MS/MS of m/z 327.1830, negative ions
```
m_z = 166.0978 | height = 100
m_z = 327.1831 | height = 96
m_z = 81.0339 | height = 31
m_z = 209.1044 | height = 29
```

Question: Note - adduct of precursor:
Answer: [M-H]-
Question: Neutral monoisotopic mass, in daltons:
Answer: 328.1899
Question: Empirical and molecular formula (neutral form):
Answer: C18H24N4O2
Question: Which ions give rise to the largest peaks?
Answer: 209.1044 C9H13N4O2-, 166.0978 C8H12N3O-
Question: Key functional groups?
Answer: urea, benzene ring, pyrazole
Question: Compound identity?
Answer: 1-[2-(3-methylphenyl)ethyl]-3-{1-[(oxolan-2-yl)methyl]-1H-pyrazol-4-yl}urea
Question: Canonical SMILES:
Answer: c1c(NC(=O)NCCc2cccc(C)c2)cnn1CC1CCCO1
Question: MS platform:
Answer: Bruker timsTOF Pro 2
Question: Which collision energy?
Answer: stepped 20/40/60 eV
Question: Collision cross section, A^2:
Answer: 190.3
